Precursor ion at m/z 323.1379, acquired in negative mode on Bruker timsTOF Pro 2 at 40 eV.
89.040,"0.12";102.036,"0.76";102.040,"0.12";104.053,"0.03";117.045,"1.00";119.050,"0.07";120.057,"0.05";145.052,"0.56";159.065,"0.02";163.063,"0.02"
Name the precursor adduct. [M-H]-. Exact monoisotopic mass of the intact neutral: 324.1447. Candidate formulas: C12H25N2O6P (+0.5 ppm), C15H16N8O (+1.4 ppm), C11H24N4O5S (-4.8 ppm), C9H18F2N8O3 (-5.6 ppm); 44 CHNOPSFCl formulas within 10 ppm. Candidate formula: C15H16N8O. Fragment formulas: 145.052 C7H5N4-, 120.057 C6H6N3-. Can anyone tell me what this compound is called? 2-(5-phenyl-2H-1,2,3,4-tetrazol-2-yl)-N-{5H,6H,7H,8H-[1,2,4]triazolo[1,5-a]pyridin-6-yl}acetamide. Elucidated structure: c12ncnn1CC(NC(=O)Cn1nnc(-c3ccccc3)n1)CC2.
